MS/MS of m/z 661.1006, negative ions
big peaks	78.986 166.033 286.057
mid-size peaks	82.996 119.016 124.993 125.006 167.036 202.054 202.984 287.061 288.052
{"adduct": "[2M-H]-", "formula": "C13H17NO5S2", "precursor_ion": "C26H33N2O10S4-", "fragments": "286.057 C12H16NO3S2-, 166.033 C8H8NOS-, 78.986 CH3O2S-", "smiles": "CC(CS(C)(=O)=O)N(C(=O)c1ccc(C(=O)O)s1)C1CC1", "name": "5-[cyclopropyl(1-methanesulfonylpropan-2-yl)carbamoyl]thiophene-2-carboxylic acid", "instrument": "Bruker timsTOF Pro 2", "collision_energy": "60 eV", "ccs": "243.5"}
